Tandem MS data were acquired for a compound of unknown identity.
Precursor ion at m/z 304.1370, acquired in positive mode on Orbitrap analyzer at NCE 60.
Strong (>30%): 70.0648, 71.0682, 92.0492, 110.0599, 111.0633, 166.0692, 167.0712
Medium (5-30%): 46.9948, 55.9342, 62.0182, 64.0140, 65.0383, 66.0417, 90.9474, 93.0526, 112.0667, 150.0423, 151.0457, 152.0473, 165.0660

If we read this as [M+Na]+, the neutral should be 304.1370 - 22.9892 = 281.1478 Da.
Mass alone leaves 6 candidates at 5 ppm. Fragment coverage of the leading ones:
C7H20ClN9O -0.6 ppm, 41%
C12H27NO2S2 -1.9 ppm, 21%
C10H21F2N5S -2.8 ppm, 36%
C12H19N5O3 -3.6 ppm, 68%
In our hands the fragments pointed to C12H19N5O3: -3.6 ppm, RDBE 6.
Explaining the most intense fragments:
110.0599 C6H8NO+, loss of C6H11N4NaO2
92.0492 C6H6N+, loss of C6H13N4NaO3
70.0648 C4H8N+, loss of C8H11N4NaO3
65.0383 C5H5+, loss of C7H14N5NaO3
The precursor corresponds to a C12H19N5O3 species with structure CC(C)(C)n1nnc(C(=O)N2CCCCC2C(=O)O)n1.
